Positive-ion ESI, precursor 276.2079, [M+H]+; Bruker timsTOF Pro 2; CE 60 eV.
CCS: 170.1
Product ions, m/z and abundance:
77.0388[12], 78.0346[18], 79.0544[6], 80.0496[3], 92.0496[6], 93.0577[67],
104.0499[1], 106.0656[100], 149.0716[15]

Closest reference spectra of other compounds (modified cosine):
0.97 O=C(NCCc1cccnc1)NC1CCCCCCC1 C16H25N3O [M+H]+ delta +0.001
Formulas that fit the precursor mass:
C14H30NO2P (-2.9 ppm), C16H25N3O (+3.1 ppm), C15H30ClNO (-3.5 ppm), C9H22FN9 (+8.7 ppm); 6 CHNOPSFCl formulas within 10 ppm
Empirical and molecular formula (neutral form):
C16H25N3O
Assigned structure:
CC1CCN(C(=O)NCCc2cccnc2)CC(C)C1
